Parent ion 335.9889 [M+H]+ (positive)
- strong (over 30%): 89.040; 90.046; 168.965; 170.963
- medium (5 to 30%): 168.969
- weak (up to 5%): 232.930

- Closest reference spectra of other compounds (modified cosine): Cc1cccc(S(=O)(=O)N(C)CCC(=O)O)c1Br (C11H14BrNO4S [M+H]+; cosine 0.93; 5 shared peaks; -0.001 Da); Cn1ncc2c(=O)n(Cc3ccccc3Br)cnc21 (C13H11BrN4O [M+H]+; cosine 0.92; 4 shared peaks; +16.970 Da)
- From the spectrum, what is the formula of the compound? C11H14BrNO4S
- Peak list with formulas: 168.965 C7H6Br+, 90.046 C7H6+, 89.040 C7H5+
- What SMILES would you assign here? Cc1cc(Br)cc(S(=O)(=O)N(C)CCC(=O)O)c1
- MS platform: Bruker timsTOF Pro 2
- Energy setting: 60 eV
- Collision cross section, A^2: 162.0
